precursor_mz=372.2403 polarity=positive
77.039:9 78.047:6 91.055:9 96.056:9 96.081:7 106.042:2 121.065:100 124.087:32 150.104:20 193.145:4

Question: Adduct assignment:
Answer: [M+H]+
Question: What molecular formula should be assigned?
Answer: C20H29N5O2
Question: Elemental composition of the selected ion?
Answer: C20H30N5O2+
Question: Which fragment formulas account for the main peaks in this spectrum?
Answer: 150.104 C8H12N3+; 124.087 C6H10N3+; 121.065 C8H9O+
Question: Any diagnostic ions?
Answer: 121.065 = methoxybenzyl, 91.055 = benzyl/tropylium, 77.039 = phenyl
Question: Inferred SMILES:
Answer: CCn1cnnc1C1CCCN(CC(=O)N(C)Cc2ccc(OC)cc2)C1
Question: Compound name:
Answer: 2-[3-(4-ethyl-4H-1,2,4-triazol-3-yl)piperidin-1-yl]-N-[(4-methoxyphenyl)methyl]-N-methylacetamide
Question: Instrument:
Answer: Bruker timsTOF Pro 2
Question: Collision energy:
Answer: 60 eV
Question: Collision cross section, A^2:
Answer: 196.5
